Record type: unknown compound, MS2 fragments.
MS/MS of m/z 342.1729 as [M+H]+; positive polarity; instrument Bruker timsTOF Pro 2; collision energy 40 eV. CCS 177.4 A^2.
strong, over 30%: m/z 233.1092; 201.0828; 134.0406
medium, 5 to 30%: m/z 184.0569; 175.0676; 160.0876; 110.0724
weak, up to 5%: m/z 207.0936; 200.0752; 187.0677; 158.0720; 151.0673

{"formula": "C18H20FN5O", "name": "2-{[(2S,4R)-2-(3-cyclopropyl-1H-1,2,4-triazol-5-yl)-4-methoxypyrrolidin-1-yl]methyl}-5-fluorobenzonitrile", "smiles": "COC1CC(c2nc(C3CC3)n[nH]2)N(Cc2ccc(F)cc2C#N)C1"}
